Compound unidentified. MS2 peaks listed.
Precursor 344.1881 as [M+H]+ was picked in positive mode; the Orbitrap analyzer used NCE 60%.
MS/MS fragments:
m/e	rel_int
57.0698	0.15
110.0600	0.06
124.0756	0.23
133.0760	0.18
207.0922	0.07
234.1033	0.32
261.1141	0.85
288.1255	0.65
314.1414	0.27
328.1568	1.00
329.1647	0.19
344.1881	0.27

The [M+H]+ assignment implies a neutral mass of 344.1881 - 1.0073 = 343.1808 Da.
My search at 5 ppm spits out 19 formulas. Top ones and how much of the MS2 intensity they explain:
C11H30N5O3PS +0.4 ppm, 88%
C21H21N5 +3.3 ppm, 93%
C13H22F5N5 +3.7 ppm, 88%
C17H26FNO5 +3.9 ppm, 86%
C13H31ClN3O3P +4.9 ppm, 87%
The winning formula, C21H21N5, shows a +3.3 ppm deviation and RDBE 14.
Explaining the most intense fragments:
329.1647 C20H19N5+, loss of a methyl radical (CH3)
328.1568 C20H18N5+, loss of CH4
314.1414 C19H16N5+, loss of C2H6
288.1255 C17H14N5+, loss of butene (C4H8)
234.1033 C15H12N3+, loss of C6H10N2
Suggested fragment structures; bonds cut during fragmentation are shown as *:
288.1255 *c1nc(-c2ccc3nccnc3c2)c(-c2cccc(C)n2)[nH]1
Answer: C21H21N5, Cc1cccc(-c2[nH]c(C(C)(C)C)nc2-c2ccc3nccnc3c2)n1
